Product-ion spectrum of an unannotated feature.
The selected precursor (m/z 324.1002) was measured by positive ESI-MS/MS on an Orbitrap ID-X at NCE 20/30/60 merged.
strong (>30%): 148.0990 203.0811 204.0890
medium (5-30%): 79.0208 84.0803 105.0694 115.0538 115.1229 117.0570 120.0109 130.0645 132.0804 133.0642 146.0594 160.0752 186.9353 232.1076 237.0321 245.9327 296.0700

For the [M+H]+ case the neutral comes to 324.1002 - 1.0073 = 323.0929 Da.
Of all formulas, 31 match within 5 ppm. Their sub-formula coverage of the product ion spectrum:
C14H17N3O4S -3.3 ppm, 94%
C14H14FN3O5 +3.6 ppm, 83%
C12H11F2N7O2 -4.0 ppm, 84%
Note: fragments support C14H17N3O4S best. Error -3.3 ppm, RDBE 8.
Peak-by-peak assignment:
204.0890 C11H12N2O2+, loss of C3H6NO2S
203.0811 C11H11N2O2+, loss of C3H7NO2S
148.0990 C9H12N2+, loss of C5H6NO4S
146.0594 C9H8NO+, loss of C5H10N2O3S
84.0803 C5H10N+, loss of C9H8N2O4S; tetrahydropyridinium (piperidine type)
These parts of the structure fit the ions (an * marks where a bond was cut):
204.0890 *Nc1ccc(C2CC(=O)NC(=O)C2)cc1
203.0811 *Nc1ccc(C2CC(=O)NC(=O)C2)cc1
Structure: O=C1CC(c2ccc(NS(=O)(=O)N3CCC3)cc2)CC(=O)N1 (C14H17N3O4S).
